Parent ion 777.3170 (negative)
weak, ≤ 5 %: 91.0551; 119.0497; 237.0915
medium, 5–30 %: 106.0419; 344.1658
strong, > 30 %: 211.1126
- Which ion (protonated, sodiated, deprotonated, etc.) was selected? [2M-H]-
- Empirical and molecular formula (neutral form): C24H23NO4
- Formula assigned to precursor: C48H45N2O8-
- Assign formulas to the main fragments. 344.1658 C23H22NO2-, 211.1126 C15H15O-, 106.0419 C7H6O-
- Deduced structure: Cc1cccc(COc2cccc(CC(=O)Nc3cccc(CC(=O)O)c3)c2)c1
- Annotated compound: 2-[3-(2-{3-[(3-methylphenyl)methoxy]phenyl}acetamido)phenyl]acetic acid
- Instrument: Bruker timsTOF Pro 2
- CE: 60 eV
- CCS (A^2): 275.6
